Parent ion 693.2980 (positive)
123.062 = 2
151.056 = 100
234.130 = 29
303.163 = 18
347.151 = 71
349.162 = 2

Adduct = [2M+H]+
Formula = C17H19FN4O3
Instrument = Bruker timsTOF Pro 2
Collision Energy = stepped 20/40/60 eV
Ccs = 247.6
